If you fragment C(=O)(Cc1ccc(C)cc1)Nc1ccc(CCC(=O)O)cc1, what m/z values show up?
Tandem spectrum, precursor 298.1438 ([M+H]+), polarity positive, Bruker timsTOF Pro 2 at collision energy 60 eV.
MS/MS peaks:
77.0392 23 C6H5+
79.0550 17 C6H7+
103.0546 13 C8H7+
105.0703 61 C8H9+
106.0660 100 C7H8N+
120.0807 2 C8H10N+
CCS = 176.7
